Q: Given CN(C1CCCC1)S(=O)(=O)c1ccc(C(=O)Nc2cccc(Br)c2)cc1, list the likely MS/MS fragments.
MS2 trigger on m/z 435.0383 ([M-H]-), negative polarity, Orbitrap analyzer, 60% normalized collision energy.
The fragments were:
[272.978,1000] <C13H8BrNO->
[78.918,378] <Br->
[139.993,124] <C6H4O2S->
[197.955,76] <C7H5BrNO->
[162.059,46] <C6H12NO2S->
[63.962,30] <O2S->
[41.998,23] <CNO->
[195.939,21] <C7H3BrNO->
